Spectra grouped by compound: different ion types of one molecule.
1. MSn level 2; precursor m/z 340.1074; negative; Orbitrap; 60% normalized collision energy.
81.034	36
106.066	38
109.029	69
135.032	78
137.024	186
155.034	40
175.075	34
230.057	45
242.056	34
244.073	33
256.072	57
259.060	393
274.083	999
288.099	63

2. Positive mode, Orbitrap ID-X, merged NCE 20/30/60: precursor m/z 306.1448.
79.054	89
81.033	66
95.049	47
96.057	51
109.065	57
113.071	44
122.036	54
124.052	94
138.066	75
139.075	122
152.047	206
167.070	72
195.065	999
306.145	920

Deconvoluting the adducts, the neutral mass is 305.1380 from 340.1074 as [M+Cl]-, 305.1375 from 306.1448 as [M+H]+.
{"formula": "C15H19N3O4", "fragments": "from the [M+Cl]- precursor, 288.099 C14H14N3O4-, 274.083 C13H12N3O4-, 256.072 C13H10N3O3-, 244.073 C12H10N3O3-", "smiles": "O(C)c1c(OC)cc(C(=O)Nc2cc(C)nn2C)cc1OC"}
